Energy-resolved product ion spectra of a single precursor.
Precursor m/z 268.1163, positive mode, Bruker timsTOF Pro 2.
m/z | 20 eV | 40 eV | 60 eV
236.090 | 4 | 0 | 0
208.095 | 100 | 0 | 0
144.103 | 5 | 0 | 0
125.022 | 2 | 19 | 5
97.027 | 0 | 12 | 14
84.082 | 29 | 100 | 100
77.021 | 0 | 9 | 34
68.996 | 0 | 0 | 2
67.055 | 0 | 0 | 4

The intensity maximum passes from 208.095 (C9H13F3NO+) at low energy to 84.082 (C5H10N+) at high energy.
Q: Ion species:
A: [M+H]+
Q: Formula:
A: C11H16F3NO3
Q: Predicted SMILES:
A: COC(=O)C1(NC(=O)CCC(F)(F)F)CCCC1
